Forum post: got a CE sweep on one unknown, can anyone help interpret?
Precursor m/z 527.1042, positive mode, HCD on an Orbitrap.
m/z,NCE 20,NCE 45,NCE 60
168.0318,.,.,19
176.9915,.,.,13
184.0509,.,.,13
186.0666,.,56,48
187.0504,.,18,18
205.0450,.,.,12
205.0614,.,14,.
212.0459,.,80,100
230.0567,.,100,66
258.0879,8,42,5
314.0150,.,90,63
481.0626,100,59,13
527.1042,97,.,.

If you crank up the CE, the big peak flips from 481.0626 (C22H12ClF2N6O3+) to 212.0459 (C11H6N3O2+).
Adduct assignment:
[M+H]+
Formula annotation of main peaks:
481.0626 C22H12ClF2N6O3+; 212.0459 C11H6N3O2+; 186.0666 C10H8N3O+; 184.0509 C10H6N3O+
Molecular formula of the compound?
C24H17ClF2N6O4
2D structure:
CCOC(=O)c1cnn(-c2ccccc2)c1NC(=O)c1cc2nc(-c3ccco3)cc(C(F)(F)Cl)n2n1
Can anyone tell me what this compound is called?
Mycro3
